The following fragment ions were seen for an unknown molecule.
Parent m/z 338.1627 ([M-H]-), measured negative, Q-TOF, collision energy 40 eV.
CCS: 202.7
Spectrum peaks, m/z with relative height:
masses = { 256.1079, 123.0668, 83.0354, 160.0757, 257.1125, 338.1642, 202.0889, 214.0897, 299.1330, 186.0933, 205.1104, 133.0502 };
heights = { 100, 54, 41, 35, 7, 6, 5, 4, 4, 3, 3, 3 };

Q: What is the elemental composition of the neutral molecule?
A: C18H21N5O2
Q: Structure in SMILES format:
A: O=C(Nc1nncn1C1CC1)C1CCC(=O)N(Cc2ccccc2)C1
Q: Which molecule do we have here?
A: 1-benzyl-N-(4-cyclopropyl-4H-1,2,4-triazol-3-yl)-6-oxopiperidine-3-carboxamide
